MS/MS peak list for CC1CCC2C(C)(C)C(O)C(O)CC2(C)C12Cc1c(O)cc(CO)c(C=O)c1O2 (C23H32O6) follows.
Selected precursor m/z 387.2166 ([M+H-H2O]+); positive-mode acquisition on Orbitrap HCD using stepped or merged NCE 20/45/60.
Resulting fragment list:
79.054 5 [C6H7+] | 95.049 2 [C6H7O+] | 107.049 6 [C7H7O+] | 119.085 4 [C9H11+] | 133.101 3 [C10H13+] | 135.044 10 [C8H7O2+] | 145.028 3 [C9H5O2+] | 145.101 15 [C11H13+] | 163.039 99 [C9H7O3+] | 187.148 22 [C14H19+] | 189.164 3 [C14H21+] | 351.196 3 [C23H27O3+] | 387.217 100 [C23H31O5+].
